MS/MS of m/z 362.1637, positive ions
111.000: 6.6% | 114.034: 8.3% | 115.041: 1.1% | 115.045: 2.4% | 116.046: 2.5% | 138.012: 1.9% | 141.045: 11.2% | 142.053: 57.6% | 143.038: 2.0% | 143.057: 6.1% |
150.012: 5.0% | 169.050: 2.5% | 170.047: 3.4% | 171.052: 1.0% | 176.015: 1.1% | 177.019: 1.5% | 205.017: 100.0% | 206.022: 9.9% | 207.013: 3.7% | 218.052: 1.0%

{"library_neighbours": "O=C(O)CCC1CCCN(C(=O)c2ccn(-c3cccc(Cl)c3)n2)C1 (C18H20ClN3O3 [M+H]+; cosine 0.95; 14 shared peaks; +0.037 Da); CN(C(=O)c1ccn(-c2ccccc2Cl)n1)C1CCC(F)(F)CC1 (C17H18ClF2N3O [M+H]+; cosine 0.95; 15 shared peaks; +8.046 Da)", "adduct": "[M+H]+", "formula": "C19H24ClN3O2", "precursor_ion": "C19H25ClN3O2+", "smiles": "n1c(C(=O)N(C)C2CC(OC(C)(C)C)C2)ccn1-c1ccc(Cl)cc1", "instrument": "Bruker timsTOF Pro 2", "collision_energy": "60 eV", "ccs": "286.3"}
